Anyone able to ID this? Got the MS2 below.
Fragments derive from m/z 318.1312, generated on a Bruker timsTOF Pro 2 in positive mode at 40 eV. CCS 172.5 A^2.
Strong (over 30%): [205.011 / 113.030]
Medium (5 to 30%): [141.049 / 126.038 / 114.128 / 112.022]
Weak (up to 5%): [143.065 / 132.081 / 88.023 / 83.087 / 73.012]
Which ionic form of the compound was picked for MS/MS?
[M+H]+
Candidate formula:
C13H23N3O2S2
Write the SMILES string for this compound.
n1c(C)csc1CCNS(=O)(=O)N(C)C1CCCCC1
Name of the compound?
[cyclohexyl(methyl)sulfamoyl][2-(4-methyl-1,3-thiazol-2-yl)ethyl]amine
